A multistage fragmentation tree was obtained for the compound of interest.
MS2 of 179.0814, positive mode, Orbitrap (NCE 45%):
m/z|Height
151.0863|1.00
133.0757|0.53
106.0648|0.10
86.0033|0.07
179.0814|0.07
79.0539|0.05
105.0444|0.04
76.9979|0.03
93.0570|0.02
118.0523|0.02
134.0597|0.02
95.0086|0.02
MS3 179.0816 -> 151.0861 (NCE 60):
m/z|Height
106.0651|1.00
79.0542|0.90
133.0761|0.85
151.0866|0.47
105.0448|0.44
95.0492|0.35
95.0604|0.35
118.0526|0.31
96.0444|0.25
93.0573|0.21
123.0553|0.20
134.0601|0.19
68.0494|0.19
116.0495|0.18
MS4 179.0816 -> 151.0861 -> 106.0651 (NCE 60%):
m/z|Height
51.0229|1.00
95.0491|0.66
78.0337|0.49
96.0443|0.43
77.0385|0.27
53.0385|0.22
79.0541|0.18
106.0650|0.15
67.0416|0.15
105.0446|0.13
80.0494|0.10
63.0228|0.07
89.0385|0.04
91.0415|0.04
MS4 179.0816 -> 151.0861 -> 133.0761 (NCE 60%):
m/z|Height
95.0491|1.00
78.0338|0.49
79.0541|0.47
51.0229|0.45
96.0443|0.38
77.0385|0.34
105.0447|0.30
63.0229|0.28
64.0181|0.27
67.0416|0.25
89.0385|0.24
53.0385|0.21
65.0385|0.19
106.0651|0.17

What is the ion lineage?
C9H11N2O2+ -(CO)-> C8H11N2O+ -(CH3NO)-> C7H8N+
C9H11N2O2+ -(CO)-> C8H11N2O+ -(H2O)-> C8H9N2+
Which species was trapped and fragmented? [M+H]+. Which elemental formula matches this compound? C9H10N2O2. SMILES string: N1CCCc2nc(C(=O)O)ccc21. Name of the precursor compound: 5,6,7,8-tetrahydro-1,5-naphthyridine-2-carboxylic acid.
